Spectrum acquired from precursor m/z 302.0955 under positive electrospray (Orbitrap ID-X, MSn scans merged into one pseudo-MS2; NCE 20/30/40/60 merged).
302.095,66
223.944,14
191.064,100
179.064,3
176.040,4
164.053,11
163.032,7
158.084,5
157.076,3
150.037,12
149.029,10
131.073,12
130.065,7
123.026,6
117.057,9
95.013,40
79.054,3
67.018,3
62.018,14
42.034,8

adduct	[M+H]+
candidate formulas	C15H15N3O2S (-0.9 ppm), C13H9F2N7 (-1.7 ppm), C10H16ClN7S (+1.9 ppm), C8H18ClFN5O2P (+3.8 ppm), C8H12FN9OS (+4.2 ppm); 23 CHNOPSFCl formulas within 5 ppm
formula	C15H15N3O2S
fragments	191.064 C10H11N2S+, 176.040 C9H8N2S+, 163.032 C8H7N2S+, 95.013 C5H3O2+, 42.034 C2H4N+
smiles	Cn1cc(-c2ccc(CCNC(=O)c3ccoc3)s2)cn1
